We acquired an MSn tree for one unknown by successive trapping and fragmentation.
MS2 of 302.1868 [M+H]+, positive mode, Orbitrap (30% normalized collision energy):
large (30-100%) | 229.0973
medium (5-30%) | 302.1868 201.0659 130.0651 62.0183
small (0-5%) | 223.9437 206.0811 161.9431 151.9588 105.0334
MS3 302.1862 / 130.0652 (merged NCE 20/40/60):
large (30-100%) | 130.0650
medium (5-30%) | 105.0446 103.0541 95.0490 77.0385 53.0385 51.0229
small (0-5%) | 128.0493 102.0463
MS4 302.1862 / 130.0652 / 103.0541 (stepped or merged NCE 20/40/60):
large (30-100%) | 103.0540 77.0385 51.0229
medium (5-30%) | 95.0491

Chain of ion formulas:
C17H24N3O2+, minus C8H16N2O2 gives C9H8N+, minus CHN gives C8H7+
formula: C17H23N3O2
smiles: c1(C(=O)NCCCN(CC)CC)cc(-c2ccccc2)on1
